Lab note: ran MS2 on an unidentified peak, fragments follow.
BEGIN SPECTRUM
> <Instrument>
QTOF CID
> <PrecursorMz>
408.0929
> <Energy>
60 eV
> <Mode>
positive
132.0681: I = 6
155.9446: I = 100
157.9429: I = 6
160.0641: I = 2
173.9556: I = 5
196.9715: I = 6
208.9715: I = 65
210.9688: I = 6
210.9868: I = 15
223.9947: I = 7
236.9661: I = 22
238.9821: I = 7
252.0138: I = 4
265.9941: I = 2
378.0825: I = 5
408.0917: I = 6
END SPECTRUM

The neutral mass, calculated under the [M+H]+ assumption, is 408.0929 - 1.0073 = 407.0856 Da.
The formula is C18H22BrN3O3 (+2.9 ppm, RDBE 9).
So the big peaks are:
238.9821 C9H8BrN2O+, loss of C9H15NO2
236.9661 C9H6BrN2O+, loss of C9H17NO2
210.9868 C8H8BrN2+, loss of C10H15NO3
208.9715 C8H6BrN2+, loss of C10H17NO3
196.9715 C7H6BrN2+, loss of C11H17NO3
Explained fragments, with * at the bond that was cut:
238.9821 *C(=O)c1c(C)nc2ccc(Br)cn12
236.9661 *C(=O)c1c(C)nc2ccc(Br)cn12
210.9868 *c1c(C)nc2ccc(Br)cn12
208.9715 *c1c(C)nc2ccc(Br)cn12
Spectrum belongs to 10-{6-bromo-2-methylimidazo[1,2-a]pyridine-3-carbonyl}-3,7-dioxa-10-azaspiro[5.6]dodecane (C18H22BrN3O3); structure given as Cc1nc2ccc(Br)cn2c1C(=O)N1CCOC2(CCOCC2)CC1.
